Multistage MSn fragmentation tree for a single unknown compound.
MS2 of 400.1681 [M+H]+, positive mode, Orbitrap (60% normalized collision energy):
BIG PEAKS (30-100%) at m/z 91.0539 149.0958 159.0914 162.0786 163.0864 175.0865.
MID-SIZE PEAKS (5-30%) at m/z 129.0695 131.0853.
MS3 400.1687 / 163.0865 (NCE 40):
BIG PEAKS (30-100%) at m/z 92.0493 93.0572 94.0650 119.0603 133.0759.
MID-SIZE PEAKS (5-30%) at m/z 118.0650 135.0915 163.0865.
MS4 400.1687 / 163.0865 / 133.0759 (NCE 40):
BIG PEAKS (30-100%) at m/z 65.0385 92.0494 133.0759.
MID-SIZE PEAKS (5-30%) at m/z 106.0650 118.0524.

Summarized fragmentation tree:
C21H26N3O3S+, minus C12H15NO2S gives C9H11N2O+, minus CH2O gives C8H9N2+
1. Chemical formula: C21H25N3O3S
2. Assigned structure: Cc1nn(CCNS(=O)(=O)c2ccc3c(c2)CCCC3)c(C)c1-c1ccco1
